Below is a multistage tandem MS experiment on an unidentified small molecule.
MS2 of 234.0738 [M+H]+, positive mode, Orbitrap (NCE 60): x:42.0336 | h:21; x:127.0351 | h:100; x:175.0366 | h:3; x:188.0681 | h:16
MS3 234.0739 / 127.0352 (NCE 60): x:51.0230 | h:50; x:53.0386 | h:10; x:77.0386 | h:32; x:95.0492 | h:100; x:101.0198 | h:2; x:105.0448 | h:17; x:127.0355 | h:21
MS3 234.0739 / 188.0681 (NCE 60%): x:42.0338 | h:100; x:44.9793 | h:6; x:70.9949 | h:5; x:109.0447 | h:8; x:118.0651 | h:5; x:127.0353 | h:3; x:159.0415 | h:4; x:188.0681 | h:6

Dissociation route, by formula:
C10H11F3NO2+, minus C3H6FNO2 gives C7H5F2+
C10H11F3NO2+, minus CH2O2 gives C9H9F3N+
From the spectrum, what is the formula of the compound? C10H10F3NO2. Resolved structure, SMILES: CNC(C(=O)O)c1ccc(C(F)(F)F)cc1.
